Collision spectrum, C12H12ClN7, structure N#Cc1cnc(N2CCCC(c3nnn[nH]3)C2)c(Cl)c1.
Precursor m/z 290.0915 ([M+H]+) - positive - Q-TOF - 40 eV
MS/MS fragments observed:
92.050 19
136.991 46
153.023 16
156.057 16
164.001 17
166.017 100
180.033 58
190.018 29
192.033 45
198.103 20
217.029 57
Ion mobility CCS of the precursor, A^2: 163.2
